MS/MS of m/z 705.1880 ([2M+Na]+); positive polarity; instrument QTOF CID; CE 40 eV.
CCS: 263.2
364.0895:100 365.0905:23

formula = C15H14F3N3O3
precursor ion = C30H28F6N6NaO6+
